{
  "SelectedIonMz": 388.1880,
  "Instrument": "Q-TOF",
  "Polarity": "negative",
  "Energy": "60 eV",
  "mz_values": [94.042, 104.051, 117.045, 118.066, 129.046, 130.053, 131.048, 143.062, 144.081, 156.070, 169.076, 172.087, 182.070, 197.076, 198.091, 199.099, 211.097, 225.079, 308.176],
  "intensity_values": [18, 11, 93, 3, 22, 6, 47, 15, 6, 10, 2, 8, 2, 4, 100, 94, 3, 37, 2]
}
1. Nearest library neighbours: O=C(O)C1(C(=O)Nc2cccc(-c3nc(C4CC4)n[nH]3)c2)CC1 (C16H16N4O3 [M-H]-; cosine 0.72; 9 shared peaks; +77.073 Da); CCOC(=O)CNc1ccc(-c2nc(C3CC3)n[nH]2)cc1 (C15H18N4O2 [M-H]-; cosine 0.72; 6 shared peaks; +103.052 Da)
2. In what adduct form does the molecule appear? [M-H]-
3. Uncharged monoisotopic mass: 389.1964
4. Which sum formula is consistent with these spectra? C21H23N7O
5. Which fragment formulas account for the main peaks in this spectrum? 225.079 C12H9N4O-; 199.099 C11H11N4-; 156.070 C10H8N2-; 143.062 C9H7N2-; 129.046 C8H5N2-; 117.045 C7H5N2-; 104.051 C7H6N-; 94.042 C4H4N3-
6. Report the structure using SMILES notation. O=C(Nc1ccc(-c2nc(C3CC3)n[nH]2)cc1)C1CCN(c2cnccn2)CC1
7. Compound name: N-[4-(3-cyclopropyl-1H-1,2,4-triazol-5-yl)phenyl]-1-(pyrazin-2-yl)piperidine-4-carboxamide
